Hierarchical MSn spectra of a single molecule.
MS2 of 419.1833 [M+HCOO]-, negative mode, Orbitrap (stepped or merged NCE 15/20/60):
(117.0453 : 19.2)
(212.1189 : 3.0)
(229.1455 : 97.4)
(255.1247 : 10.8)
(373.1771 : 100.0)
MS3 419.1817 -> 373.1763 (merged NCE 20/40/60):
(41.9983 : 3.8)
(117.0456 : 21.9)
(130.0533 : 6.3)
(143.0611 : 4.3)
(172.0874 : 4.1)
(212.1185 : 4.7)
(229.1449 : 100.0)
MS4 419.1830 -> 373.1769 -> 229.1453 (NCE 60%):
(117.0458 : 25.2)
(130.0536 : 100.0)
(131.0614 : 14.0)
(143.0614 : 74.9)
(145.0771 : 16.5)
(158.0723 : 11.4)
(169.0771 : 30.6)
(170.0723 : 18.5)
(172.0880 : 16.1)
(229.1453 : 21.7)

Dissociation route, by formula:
C22H23N6O3- -(CH2O2)-> C21H21N6O- -(C8H4N2O)-> C13H17N4-
What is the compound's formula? C21H22N6O. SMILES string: CN1CCC(NC(=O)Nc2ccc(C#N)cc2)CC1c1nc2ccccc2[nH]1. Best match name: Glasdegib.
